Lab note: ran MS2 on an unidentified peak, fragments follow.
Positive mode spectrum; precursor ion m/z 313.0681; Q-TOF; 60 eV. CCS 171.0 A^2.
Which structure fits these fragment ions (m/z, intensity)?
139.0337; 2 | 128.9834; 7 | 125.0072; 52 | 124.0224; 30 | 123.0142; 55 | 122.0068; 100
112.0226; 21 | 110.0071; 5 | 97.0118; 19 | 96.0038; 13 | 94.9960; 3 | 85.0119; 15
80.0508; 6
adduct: [M+H]+
neutral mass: 312.0602
precursor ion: C13H17N2O3S2+
formula: C13H16N2O3S2
rdbe: 7
smiles: CCOC(=O)C(CC)Sc1nnc(-c2sccc2C)o1
name: ethyl 2-{[5-(3-methylthiophen-2-yl)-1,3,4-oxadiazol-2-yl]sulfanyl}butanoate
